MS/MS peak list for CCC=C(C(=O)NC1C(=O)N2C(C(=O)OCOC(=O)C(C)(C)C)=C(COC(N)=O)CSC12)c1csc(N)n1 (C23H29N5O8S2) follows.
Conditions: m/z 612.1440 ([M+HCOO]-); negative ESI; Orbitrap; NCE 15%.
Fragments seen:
strong (>30%): 236.049
medium (5-30%): 391.053 434.058 523.131 [C22H27N4O7S2-]
weak (<5%): 101.060 [C5H9O2-] 254.042 373.042
